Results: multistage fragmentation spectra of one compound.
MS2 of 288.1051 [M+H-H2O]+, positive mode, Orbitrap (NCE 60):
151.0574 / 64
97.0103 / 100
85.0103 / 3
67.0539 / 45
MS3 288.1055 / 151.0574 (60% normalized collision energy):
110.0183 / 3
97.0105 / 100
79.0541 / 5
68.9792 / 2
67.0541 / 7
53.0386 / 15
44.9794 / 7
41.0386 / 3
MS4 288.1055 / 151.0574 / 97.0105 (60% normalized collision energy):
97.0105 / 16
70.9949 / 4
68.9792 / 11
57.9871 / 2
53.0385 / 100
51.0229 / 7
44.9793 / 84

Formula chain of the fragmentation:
C16H18NO2S+, minus C7H7NO2 gives C9H11S+, minus C4H6 gives C5H5S+
Question: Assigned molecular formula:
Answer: C16H19NO3S
Question: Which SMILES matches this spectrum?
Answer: O=C(NCC(O)c1ccoc1)C1(c2cccs2)CCCC1
